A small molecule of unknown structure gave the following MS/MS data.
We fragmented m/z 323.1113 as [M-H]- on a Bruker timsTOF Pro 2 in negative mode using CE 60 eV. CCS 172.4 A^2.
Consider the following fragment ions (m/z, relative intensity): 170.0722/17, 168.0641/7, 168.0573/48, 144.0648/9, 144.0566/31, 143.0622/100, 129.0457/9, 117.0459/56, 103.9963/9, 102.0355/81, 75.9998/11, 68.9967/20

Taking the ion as [M-H]-, the neutral mass is 323.1113 + 1.0073 = 324.1186 Da.
formula_candidates=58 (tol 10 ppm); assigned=C15H15F3N4O; error=-3.8 ppm; rdbe=9
Here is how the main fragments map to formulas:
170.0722 C10H8N3-, loss of C5H6F3NO
144.0566 C8H6N3-, loss of C7H8F3NO
129.0457 C8H5N2-, loss of C7H9F3N2O
103.9963 C3F2NO-, loss of C12H14FN3
102.0355 C4H5FNO-, loss of C11H9F2N3
75.9998 C2F2N-, loss of C13H14FN3O
68.9967 CF3-, loss of C14H14N4O
Portions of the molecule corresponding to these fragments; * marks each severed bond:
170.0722 *CCN(*)c1cnc2ccccc2n1
144.0566 *N(*)c1cnc2ccccc2n1
129.0457 *c1cnc2ccccc2n1
68.9967 *C(F)(F)F
Conclusion: 1-(quinoxalin-2-yl)-N-(2,2,2-trifluoroethyl)pyrrolidine-2-carboxamide, C15H15F3N4O, O=C(NCC(F)(F)F)C1CCCN1c1cnc2ccccc2n1.
